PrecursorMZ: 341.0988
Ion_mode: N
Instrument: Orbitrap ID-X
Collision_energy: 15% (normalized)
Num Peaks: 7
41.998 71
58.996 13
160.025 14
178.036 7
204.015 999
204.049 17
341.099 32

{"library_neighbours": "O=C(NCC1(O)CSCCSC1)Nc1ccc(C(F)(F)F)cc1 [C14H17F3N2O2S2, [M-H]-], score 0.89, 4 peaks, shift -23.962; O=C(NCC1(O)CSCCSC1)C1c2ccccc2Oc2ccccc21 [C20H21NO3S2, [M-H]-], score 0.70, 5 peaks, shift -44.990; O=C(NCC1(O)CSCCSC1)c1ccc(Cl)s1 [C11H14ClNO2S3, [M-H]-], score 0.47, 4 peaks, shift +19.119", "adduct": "[M-H]-", "neutral_mass": "342.1072", "formula": "C15H22N2O3S2", "smiles": "CCOc1ccccc1NC(=O)NCC1(O)CSCCSC1"}
